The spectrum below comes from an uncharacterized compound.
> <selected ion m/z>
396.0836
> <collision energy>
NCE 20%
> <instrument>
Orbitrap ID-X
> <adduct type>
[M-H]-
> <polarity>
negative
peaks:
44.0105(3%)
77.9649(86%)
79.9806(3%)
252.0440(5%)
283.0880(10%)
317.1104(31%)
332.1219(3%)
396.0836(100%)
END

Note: [M-H]- assumed; M = 396.0836 + 1.0073 = 397.0909 Da.
My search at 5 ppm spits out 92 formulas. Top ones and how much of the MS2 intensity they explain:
C17H17F2N3O4S +0.2 ppm, 98%
C9H19ClF3N7O3S -0.5 ppm, 98%
C11H19N5O9S +1.3 ppm, 98%
C10H17F2N9O2S2 -1.5 ppm, 98%
C12H20F5N3O2S2 -2.1 ppm, 98%
Coverage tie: C17H17F2N3O4S and C11H19N5O9S. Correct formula C17H17F2N3O4S, mass error +0.2 ppm, RDBE 10.
Fragment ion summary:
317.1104 C17H15F2N2O2-, loss of HNO2S
283.0880 C16H12FN2O2-, loss of CH4FNO2S
252.0440 C10H10N3O3S-, loss of C7H6F2O
77.9649 NO2S-, loss of C17H16F2N2O2
Substructures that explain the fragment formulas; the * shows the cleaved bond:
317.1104 *N1CCc2ccc(NC(=O)C(F)(F)c3ccc(OC)cc3)cc21
77.9649 *S(N)(=O)=O
The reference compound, COc1ccc(C(F)(F)C(=O)Nc2ccc3c(c2)N(S(N)(=O)=O)CC3)cc1, has the formula C17H17F2N3O4S.
A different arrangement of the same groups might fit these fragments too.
